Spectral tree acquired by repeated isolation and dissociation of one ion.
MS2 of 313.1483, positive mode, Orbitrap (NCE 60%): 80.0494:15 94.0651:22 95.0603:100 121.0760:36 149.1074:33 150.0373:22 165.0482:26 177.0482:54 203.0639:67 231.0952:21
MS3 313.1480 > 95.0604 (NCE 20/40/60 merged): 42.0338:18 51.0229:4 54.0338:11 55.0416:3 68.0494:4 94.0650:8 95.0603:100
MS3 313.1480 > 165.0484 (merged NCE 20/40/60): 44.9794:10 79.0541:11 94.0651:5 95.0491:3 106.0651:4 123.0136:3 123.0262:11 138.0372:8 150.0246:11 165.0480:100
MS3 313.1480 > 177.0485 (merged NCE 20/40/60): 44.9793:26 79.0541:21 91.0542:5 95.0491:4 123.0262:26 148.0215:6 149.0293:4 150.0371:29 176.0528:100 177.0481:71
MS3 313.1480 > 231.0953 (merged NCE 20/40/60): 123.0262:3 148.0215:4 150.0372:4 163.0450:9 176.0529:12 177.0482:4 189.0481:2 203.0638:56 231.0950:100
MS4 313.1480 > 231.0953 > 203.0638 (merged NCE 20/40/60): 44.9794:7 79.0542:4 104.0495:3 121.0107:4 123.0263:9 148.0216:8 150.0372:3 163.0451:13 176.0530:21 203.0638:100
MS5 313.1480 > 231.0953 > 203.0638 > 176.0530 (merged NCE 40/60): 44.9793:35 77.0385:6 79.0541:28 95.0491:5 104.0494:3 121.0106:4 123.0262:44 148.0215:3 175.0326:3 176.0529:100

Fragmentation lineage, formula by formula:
C17H21N4S+ -(C12H14N2S)-> C5H7N2+
C17H21N4S+ -(C9H12N2)-> C8H9N2S+
C17H21N4S+ -(C8H12N2)-> C9H9N2S+
C17H21N4S+ -(C4H6N2)-> C13H15N2S+ -(C2H4)-> C11H11N2S+ -(CHN)-> C10H10NS+
{"adduct": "[M+H]+", "formula": "C17H20N4S", "smiles": "Cc1cccc2sc(N3CCCCC3c3cnn(C)c3)nc12"}
